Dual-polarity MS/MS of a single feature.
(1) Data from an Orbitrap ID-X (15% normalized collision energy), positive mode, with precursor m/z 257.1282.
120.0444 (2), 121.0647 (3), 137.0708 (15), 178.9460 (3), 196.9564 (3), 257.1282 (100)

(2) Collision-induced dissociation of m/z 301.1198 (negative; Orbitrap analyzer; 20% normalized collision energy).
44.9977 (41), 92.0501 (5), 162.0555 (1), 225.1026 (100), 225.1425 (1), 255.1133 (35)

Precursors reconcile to 256.1209 from 257.1282 as [M+H]+, 256.1216 from 301.1198 as [M+HCOO]-.
formula	C15H16N2O2
fragments	from the [M+HCOO]- precursor, 255.1133 C15H15N2O2-; 225.1026 C14H13N2O-; 92.0501 C6H6N-
smiles	c1ncccc1CC(=O)NC(CO)c1ccccc1
